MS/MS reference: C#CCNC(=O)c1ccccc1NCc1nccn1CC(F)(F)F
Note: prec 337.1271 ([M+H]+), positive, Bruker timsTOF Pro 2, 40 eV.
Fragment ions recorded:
132.0449 ... 53, 151.0484 ... 18, 163.0485 ... 100, 177.0284 ... 3, 254.0906 ... 5, 282.0852 ... 11
CCS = 173.3
